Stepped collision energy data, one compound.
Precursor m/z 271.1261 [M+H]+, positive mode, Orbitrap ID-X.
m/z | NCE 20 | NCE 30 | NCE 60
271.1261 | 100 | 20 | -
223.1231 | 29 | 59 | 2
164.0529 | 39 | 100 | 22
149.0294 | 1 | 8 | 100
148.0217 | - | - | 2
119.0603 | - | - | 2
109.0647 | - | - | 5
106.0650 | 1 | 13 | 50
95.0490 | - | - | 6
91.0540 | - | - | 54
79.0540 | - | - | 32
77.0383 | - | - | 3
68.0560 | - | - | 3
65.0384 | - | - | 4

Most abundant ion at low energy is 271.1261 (C16H19N2S+); at high energy it is 149.0294 (C8H7NS+).
Assigned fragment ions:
223.1231 C15H15N2+, 164.0529 C9H10NS+, 149.0294 C8H7NS+, 106.0650 C7H8N+, 91.0540 C7H7+, 79.0540 C6H7+
Formula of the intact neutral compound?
C16H18N2S
Translate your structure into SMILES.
c1cc(C)ccc1NC(=Nc1ccc(C)cc1)SC
